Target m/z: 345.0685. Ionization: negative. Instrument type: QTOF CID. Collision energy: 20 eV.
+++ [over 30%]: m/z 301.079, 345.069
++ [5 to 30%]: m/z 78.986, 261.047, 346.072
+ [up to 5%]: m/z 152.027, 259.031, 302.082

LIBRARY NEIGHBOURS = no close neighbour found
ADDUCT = [M-H]-
FORMULA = C14H19ClN2O4S
FRAGMENTS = 301.079 C13H18ClN2O2S-, 261.047 C10H14ClN2O2S-, 259.031 C10H12ClN2O2S-, 78.986 CH3O2S-
GROUPS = carboxylic acid; tertiary amine; sulfonamide; benzene ring; piperazine; aryl chloride
SMILES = CC1CN(Cc2c(Cl)cccc2C(=O)O)CCN1S(C)(=O)=O
